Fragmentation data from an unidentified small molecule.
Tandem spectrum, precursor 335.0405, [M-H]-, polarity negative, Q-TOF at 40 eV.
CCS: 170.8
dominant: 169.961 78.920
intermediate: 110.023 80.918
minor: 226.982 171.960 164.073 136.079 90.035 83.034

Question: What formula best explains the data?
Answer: C15H17BrN2O2
Question: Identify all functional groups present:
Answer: amide, benzene ring, aryl bromide
Question: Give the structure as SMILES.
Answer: O=C(CNC(=O)C1CC=CCC1)Nc1ccccc1Br
